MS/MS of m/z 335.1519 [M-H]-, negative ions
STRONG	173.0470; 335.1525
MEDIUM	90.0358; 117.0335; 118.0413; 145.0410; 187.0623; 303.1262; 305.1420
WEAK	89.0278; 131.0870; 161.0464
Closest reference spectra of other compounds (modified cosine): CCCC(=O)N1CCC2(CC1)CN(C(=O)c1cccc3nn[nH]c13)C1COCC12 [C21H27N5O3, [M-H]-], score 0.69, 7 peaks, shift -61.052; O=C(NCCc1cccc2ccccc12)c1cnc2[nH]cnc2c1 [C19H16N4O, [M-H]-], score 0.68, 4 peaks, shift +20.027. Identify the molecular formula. C19H20N4O2. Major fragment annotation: 305.1420 C18H17N4O-; 303.1262 C18H15N4O-; 173.0470 C8H5N4O-; 118.0413 C6H4N3-; 117.0335 C8H5O-. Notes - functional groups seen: amide, alcohol, benzene ring, piperidine. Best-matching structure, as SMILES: O=C(c1ccc2[nH]nnc2c1)N1CCCC(CO)(c2ccccc2)C1. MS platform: Bruker timsTOF Pro 2. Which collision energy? 20/40/60 eV combined. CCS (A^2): 187.5.
